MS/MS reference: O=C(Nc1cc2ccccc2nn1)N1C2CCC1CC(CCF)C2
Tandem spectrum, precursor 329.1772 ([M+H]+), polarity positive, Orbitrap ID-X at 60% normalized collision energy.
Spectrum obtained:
# m/e,relative abundance
67.054,103
79.054,63
81.070,40
93.070,87
95.085,53
96.044,49
99.060,47
121.101,39
129.045,100
141.107,101
158.134,80
172.051,999
